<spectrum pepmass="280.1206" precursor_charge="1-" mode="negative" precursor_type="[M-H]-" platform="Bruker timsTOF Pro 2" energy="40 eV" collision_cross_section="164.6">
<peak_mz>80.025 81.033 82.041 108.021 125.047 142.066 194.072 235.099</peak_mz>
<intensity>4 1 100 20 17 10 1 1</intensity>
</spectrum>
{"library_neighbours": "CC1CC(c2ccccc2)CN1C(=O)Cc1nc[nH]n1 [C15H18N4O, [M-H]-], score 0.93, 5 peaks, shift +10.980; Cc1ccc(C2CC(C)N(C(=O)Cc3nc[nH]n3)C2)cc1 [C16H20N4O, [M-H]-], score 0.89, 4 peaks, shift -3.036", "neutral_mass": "281.1277", "formula": "C15H15N5O", "precursor_ion": "C15H14N5O-", "fragments": "125.047 C4H5N4O-, 108.021 C4H2N3O-, 82.041 C3H4N3-", "groups": "amide, nitrile, benzene ring, pyrrolidine", "smiles": "c1cccc(C2CN(C(=O)Cc3nc[nH]n3)CC2C#N)c1"}
